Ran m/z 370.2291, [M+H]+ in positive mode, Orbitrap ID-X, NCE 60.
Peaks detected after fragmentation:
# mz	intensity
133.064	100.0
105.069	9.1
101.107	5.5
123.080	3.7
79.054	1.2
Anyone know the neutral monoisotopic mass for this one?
369.2216
Product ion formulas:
133.064 C9H9O+, 105.069 C8H9+, 101.107 C5H13N2+
Determine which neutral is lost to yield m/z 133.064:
C13H20FN3
What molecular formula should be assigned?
C22H28FN3O
Identify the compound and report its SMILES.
c1cc(C(CNC(=O)c2ccc(C)c(C)c2)N2CCN(C)CC2)ccc1F
